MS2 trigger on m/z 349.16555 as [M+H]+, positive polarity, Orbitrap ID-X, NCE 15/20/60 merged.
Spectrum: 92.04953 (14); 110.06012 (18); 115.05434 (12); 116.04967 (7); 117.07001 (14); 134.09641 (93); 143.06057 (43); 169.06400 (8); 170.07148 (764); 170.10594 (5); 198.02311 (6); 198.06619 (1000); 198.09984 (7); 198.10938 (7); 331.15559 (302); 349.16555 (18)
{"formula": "C20H20N4O2", "smiles": "CC(NC(=O)c1ccc(Nc2ncccn2)cc1)C(O)c1ccccc1"}
